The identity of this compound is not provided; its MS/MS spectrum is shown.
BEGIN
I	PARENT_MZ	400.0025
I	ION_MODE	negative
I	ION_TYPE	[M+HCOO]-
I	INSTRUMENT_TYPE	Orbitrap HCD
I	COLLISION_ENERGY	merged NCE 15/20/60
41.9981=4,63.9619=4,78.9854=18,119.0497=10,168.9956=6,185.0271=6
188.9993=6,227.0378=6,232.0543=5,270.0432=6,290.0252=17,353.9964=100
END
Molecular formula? C12H15Cl2NO5S
Proposed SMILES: c1cc(S(C)(=O)=O)ccc1C(O)C(CO)NC(=O)C(Cl)Cl
Which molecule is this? thiamphenicol
